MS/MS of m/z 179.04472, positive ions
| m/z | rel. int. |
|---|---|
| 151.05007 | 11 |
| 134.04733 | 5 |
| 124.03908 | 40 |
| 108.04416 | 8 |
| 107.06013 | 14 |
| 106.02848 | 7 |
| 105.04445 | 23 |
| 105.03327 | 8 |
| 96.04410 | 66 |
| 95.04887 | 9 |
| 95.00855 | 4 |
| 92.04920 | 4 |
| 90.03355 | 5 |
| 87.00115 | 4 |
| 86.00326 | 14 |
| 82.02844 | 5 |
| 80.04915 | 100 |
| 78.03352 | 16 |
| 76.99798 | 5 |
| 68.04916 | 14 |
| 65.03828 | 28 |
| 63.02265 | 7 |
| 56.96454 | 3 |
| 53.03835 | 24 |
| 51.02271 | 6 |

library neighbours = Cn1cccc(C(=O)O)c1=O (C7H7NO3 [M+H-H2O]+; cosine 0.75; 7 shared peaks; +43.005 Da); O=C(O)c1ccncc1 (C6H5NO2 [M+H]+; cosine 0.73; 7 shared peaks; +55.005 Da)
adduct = [M+H]+
formula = C8H6N2O3
precursor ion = C8H7N2O3+
fragments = 151.05007 C7H7N2O2+; 134.04733 C7H6N2O+; 107.06013 C6H7N2+; 105.04445 C6H5N2+; 105.03327 C7H5O+
groups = carboxylic acid, benzene ring, pyrazole
smiles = O=C(O)c1ccc2[nH][nH]c(=O)c2c1
instrument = Orbitrap ID-X
collision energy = NCE 60%
